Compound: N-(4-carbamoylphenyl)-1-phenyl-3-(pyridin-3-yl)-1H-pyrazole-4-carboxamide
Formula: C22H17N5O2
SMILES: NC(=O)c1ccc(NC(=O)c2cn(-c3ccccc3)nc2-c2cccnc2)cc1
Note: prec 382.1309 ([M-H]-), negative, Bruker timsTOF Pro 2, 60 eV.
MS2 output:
s > 30 % at m/z 116.051,143.062.
m 5–30 % at m/z 92.050,117.045,135.056,141.046,220.089.
w ≤ 5 % at m/z 144.055.
Collision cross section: 202.3
